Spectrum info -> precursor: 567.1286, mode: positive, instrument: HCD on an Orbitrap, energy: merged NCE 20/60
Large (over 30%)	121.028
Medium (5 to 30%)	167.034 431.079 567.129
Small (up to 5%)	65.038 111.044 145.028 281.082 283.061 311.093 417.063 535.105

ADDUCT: [M+H]+
NEUTRAL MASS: 566.1213
PRECURSOR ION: C32H23O10+
FRAGMENTS: 535.105 C31H19O9+, 431.079 C24H15O8+, 65.038 C5H5+
NEUTRAL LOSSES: CH4O (methanol) to 535.105
FORMULA: C32H22O10
RDBE: 22
GROUPS: phenol; methoxy; benzene ring
NAME: Ginkgetin
SMILES: COc1cc(O)c2c(=O)cc(-c3ccc(OC)c(-c4c(O)cc(O)c5c(=O)cc(-c6ccc(O)cc6)oc45)c3)oc2c1
REPORTED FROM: Ginkgo biloba, Taxus cuspidata, Taxus wallichiana and 5 more
